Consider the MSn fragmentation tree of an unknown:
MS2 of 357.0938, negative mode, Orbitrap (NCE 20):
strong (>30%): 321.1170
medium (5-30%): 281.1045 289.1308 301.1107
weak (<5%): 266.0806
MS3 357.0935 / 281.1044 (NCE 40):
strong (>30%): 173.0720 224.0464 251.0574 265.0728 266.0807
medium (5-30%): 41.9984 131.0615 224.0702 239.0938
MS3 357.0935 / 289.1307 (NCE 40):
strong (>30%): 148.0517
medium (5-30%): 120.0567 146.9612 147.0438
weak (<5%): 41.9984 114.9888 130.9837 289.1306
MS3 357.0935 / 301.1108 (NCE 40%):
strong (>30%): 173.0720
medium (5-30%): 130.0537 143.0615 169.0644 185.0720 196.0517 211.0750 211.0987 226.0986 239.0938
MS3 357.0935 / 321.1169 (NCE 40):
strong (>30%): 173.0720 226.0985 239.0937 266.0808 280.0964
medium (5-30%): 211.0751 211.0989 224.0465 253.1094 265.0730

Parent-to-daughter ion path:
C15H16ClF2N4O2-, minus ClF2H3 gives C15H13N4O2-
C15H16ClF2N4O2-, minus ClFH2 gives C15H14FN4O2-
C15H16ClF2N4O2-, minus ClH gives C15H15F2N4O2-
Adduct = [M+Cl]-
Formula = C15H16F2N4O2
Smiles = CC(=O)Nc1cc(C(=O)Nc2cnn(C)c2C(F)F)ccc1C
